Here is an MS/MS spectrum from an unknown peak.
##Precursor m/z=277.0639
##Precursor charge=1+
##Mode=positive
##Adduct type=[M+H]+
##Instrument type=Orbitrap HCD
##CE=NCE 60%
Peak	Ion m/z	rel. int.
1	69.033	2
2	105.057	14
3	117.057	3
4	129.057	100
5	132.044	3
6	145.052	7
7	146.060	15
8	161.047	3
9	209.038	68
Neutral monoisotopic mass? 276.0569
Elemental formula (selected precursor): C13H13N2O3S+
Q: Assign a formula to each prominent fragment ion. 209.038 C9H9N2O2S+, 129.057 C9H7N+
Which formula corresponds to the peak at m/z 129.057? C9H7N+
Which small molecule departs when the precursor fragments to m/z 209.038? C4H4O
Predicted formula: C13H12N2O3S
How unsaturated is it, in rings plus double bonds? 9
What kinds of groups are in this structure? amide, sulfonamide, benzene ring, pyridine
Enter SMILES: O=C(NS(=O)(=O)c1cccc2ncccc12)C1CC1
